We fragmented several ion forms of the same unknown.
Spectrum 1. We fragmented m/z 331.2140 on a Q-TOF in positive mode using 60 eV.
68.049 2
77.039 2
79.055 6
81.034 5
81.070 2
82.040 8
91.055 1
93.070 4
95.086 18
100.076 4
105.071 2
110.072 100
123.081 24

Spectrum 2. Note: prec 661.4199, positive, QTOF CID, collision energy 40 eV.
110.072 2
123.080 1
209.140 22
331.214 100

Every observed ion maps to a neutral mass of 330.2067 from 331.2140 as [M+H]+, 330.2063 from 661.4199 as [2M+H]+.
{"formula": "C18H26N4O2", "fragments": "from the [M+H]+ precursor, 123.081 C8H11O+, 110.072 C5H8N3+, 95.086 C7H11+, 82.040 C3H4N3+, 79.055 C6H7+", "smiles": "COC1CC(c2nnc3n2CCC3)N(C(=O)C=C2CCCCC2)C1"}
